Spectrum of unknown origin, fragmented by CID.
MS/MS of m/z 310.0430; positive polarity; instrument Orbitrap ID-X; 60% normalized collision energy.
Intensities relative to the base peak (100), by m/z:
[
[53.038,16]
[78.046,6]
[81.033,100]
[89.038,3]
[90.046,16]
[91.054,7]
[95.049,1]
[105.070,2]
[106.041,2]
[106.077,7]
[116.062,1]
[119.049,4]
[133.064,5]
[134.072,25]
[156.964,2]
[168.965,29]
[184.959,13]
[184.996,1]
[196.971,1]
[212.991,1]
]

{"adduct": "[M+H]+", "formula": "C14H16BrNO2", "groups": "secondary amine, benzene ring, furan, aryl bromide", "smiles": "CCOc1ccc(Br)cc1CNCc1ccco1"}
